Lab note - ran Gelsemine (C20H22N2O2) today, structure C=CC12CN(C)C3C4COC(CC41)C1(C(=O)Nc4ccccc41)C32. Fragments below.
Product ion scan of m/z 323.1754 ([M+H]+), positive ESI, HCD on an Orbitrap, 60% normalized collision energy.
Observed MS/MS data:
(44.0493, 5) C2H6N+
(70.0648, 100) C4H8N+
(86.0597, 3)
(91.0539, 4) C7H7+
(105.0694, 2)
(117.0696, 6) C9H9+
(131.0853, 5) C10H11+
(132.0441, 3) C8H6NO+
(146.0596, 5) C9H8NO+
(158.0597, 4) C10H8NO+
(195.0677, 10) C13H9NO+
(196.0752, 5) C13H10NO+
(208.0756, 4)
(210.0912, 5) C14H12NO+
(236.1067, 17) C16H14NO+
(323.1752, 2) C20H23N2O2+
